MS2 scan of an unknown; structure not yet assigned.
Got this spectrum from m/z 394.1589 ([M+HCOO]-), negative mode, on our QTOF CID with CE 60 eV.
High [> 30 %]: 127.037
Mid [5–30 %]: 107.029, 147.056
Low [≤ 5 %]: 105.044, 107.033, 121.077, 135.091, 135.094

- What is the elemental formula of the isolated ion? C19H22F2N3O4-
- How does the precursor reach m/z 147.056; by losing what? C11H15F2NO3
- Molecular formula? C18H21F2N3O2
- What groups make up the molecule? amide, benzene ring, pyrazole, aryl fluoride
- Structure, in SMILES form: c1(CCNC(=O)C2CCOC2c2cnn(C)c2C)ccc(F)c(F)c1
